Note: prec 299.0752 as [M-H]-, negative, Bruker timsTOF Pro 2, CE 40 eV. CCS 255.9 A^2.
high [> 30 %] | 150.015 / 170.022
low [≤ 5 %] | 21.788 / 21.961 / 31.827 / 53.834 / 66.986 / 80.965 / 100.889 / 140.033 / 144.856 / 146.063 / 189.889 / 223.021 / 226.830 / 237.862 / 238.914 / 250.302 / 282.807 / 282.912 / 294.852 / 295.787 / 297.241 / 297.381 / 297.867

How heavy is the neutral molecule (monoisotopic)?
300.0834
Give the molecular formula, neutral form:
C12H11F3N4O2
SMILES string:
CCC(C(=O)O)n1nnc(-c2cccc(C(F)(F)F)c2)n1
